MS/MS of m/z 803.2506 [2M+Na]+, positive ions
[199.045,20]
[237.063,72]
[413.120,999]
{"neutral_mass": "390.1304", "formula": "C19H17F3N4O2", "instrument": "Bruker timsTOF Pro 2", "collision_energy": "40 eV", "ccs": "267.6"}
